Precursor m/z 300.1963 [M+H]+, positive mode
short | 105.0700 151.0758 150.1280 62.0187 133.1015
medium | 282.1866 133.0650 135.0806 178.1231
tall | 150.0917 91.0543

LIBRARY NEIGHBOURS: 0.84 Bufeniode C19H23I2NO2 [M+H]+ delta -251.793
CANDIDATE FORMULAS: C12H25N7S (-0.6 ppm), C19H25NO2 (+1.7 ppm), C9H23F2N7O2 (+3.0 ppm), C9H26FN7OS (-4.5 ppm); 9 CHNOPSFCl formulas within 5 ppm
FORMULA: C19H25NO2
FRAGMENTS: 282.1866 C19H24NO+; 150.0917 C9H12NO+; 91.0543 C7H7+
NEUTRAL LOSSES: H2O (water) to 282.1866
CLASS: Benzene and substituted derivatives / Phenylpropanes
SMILES: CC(CCc1ccccc1)NC(C)C(O)c1ccc(O)cc1
NAME: Lopac-N-153
INSTRUMENT: Orbitrap ID-X
COLLISION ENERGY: NCE 30%
